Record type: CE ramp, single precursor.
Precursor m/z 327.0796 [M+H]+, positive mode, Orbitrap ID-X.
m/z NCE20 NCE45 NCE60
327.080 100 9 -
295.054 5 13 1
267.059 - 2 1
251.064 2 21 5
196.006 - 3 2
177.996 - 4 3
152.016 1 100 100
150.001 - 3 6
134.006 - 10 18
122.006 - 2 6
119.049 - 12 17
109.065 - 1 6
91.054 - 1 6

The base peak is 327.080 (C17H15N2O3S+) when the collision energy is low and 152.016 (C7H6NOS+) when it is high.
Give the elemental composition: C17H14N2O3S. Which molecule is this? METHYL 3-(3-METHYLBENZAMIDO)THIENO[2,3-B]PYRIDINE-2-CARBOXYLATE. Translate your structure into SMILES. c1cc(C)cc(C(=O)Nc2c(C(=O)OC)sc3ncccc23)c1.
